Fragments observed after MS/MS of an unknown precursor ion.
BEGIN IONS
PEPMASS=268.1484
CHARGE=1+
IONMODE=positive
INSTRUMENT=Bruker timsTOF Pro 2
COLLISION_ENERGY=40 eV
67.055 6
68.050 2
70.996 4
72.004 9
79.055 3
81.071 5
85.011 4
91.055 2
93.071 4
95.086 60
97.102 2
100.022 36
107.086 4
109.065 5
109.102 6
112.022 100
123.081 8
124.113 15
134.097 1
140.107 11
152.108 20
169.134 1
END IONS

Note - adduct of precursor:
[M+H]+
Neutral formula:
C13H21N3OS
Which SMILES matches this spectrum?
Cc1csc(CNC2CCCCCC2C(N)=O)n1
